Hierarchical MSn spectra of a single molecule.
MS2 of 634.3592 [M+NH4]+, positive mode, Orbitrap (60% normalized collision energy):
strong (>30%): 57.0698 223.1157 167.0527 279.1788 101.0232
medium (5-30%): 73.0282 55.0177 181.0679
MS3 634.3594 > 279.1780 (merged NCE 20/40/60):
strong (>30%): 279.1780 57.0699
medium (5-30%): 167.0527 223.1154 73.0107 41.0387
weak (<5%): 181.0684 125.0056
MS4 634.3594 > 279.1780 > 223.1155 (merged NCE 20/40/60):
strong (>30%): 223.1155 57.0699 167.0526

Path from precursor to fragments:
C35H56NO5S2+ -(C18H29NO4S)-> C17H27OS+ -(C4H8)-> C13H19OS+
{"formula": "C35H52O5S2", "name": "Succinobucol", "smiles": "CC(C)(Sc1cc(C(C)(C)C)c(O)c(C(C)(C)C)c1)Sc1cc(C(C)(C)C)c(OC(=O)CCC(=O)O)c(C(C)(C)C)c1"}
